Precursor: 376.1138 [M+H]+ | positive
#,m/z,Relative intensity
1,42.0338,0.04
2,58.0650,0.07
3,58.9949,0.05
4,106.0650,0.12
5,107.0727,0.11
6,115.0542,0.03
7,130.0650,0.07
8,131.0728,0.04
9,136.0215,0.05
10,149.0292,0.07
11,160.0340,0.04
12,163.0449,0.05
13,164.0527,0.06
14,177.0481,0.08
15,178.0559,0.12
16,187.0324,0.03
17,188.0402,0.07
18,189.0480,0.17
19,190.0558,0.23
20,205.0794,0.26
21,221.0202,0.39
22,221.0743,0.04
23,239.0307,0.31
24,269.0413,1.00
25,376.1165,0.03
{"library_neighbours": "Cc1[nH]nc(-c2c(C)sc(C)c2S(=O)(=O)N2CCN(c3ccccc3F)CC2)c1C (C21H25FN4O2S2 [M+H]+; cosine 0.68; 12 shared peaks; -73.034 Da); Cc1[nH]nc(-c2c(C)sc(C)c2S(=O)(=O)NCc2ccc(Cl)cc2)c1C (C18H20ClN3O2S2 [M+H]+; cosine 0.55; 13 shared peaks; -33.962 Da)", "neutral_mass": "375.1075", "formula": "C18H21N3O2S2", "fragments": "269.0413 C11H13N2O2S2+; 239.0307 C10H11N2OS2+; 221.0202 C10H9N2S2+; 205.0794 C11H13N2S+; 190.0558 C10H10N2S+", "smiles": "N(c1cccc(C)c1)S(=O)(=O)c1c(C)sc(C)c1-c1n[nH]c(C)c1C", "name": "4-(3,4-DIMETHYL-1H-PYRAZOL-5-YL)-2,5-DIMETHYL-N-(3-METHYLPHENYL)THIOPHENE-3-SULFONAMIDE", "instrument": "Orbitrap ID-X, MSn scans merged into one pseudo-MS2", "collision_energy": "NCE 20/30/40/60 merged"}
